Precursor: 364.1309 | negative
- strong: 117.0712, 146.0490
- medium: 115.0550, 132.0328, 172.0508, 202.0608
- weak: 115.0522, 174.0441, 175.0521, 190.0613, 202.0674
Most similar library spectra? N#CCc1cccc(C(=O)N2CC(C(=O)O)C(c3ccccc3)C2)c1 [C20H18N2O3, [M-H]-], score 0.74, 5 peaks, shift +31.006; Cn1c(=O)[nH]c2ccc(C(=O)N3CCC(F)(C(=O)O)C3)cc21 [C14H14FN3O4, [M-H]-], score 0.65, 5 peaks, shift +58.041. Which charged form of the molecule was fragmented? [M-H]-. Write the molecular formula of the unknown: C20H19N3O4. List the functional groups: carboxylic acid, amide, benzene ring, pyrrolidine, imidazole. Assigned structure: c1cc(C(=O)N2CC(C(=O)O)C(c3ccccc3)C2)cc2c1[nH]c(=O)n2C. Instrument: Bruker timsTOF Pro 2. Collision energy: 60 eV. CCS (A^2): 190.7.
